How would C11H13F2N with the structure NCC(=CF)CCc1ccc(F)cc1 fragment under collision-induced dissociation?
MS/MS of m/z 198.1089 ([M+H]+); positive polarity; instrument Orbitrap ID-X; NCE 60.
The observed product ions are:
59.0291 (2), 65.0385 (3), 109.0448 (19), 115.0543 (11), 133.0449 (15), 135.0605 (7), 141.0700 (3), 146.0527 (100), 159.0606 (4), 161.0763 (5)
